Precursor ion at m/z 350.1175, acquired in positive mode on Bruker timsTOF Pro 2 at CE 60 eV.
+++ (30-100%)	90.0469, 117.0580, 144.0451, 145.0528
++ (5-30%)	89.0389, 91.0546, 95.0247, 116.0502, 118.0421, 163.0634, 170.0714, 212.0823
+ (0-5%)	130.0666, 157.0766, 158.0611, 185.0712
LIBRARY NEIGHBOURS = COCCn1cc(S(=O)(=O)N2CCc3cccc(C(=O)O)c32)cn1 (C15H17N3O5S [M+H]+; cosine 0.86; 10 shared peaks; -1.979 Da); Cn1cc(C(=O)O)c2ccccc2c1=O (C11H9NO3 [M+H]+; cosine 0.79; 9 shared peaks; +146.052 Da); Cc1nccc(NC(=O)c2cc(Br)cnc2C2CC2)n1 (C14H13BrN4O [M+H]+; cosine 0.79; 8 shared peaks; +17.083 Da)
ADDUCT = [M+H]+
NEUTRAL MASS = 349.1096
CANDIDATE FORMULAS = C9H16F5N7S (-1.7 ppm), C16H19N3O4S (+1.7 ppm), C9H13F6N7O (+4.7 ppm), C10H19ClF3N5O3 (-7.5 ppm), C12H15N9O2S (+9.4 ppm); 85 CHNOPSFCl formulas within 10 ppm
FORMULA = C16H19N3O4S
PRECURSOR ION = C16H20N3O4S+
NAME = 1-{[1-(2-methylpropyl)-1H-imidazol-4-yl]sulfonyl}-2,3-dihydro-1H-indole-7-carboxylic acid
SMILES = CC(C)Cn1cnc(S(=O)(=O)N2CCc3cccc(C(=O)O)c32)c1
